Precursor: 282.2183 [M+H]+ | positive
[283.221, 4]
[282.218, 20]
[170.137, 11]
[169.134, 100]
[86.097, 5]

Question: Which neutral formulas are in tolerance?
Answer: C8H27N9S (0.0 ppm), C12H28FN3O3 (-1.6 ppm), C15H27N3O2 (+2.5 ppm), C10H28ClN7 (+5.5 ppm); 5 CHNOPSFCl formulas within 10 ppm
Question: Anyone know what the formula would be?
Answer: C15H27N3O2
Question: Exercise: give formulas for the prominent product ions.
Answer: 169.134 C9H17N2O+, 86.097 C5H12N+
Question: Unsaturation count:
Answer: 4
Question: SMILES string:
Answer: CCC(C)C(N)C(=O)N1CCCC(N2CCCC2=O)C1
Question: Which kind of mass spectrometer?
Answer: Bruker timsTOF Pro 2
Question: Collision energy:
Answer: 20 eV
Question: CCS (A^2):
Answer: 165.9
